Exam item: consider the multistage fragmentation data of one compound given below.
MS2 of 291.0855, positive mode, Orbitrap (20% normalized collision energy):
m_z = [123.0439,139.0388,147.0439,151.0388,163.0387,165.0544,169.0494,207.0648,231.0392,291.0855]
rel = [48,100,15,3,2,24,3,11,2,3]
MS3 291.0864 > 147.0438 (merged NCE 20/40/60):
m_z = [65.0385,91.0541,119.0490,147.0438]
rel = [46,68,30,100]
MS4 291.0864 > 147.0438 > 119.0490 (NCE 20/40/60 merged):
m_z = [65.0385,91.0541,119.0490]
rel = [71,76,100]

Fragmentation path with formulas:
C15H15O6+ -(C6H8O4)-> C9H7O2+ -(CO)-> C8H7O+
Adduct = [M+H]+
Formula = C15H14O6
Class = Flavans
Np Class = Shikimates and Phenylpropanoids; Flavonoids
Smiles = Oc1cc(O)c2c(c1)OC(c1ccc(O)c(O)c1)C(O)C2
Name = (+)-catechin
Reported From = Camellia sinensis, Vitis vinifera and 508 more
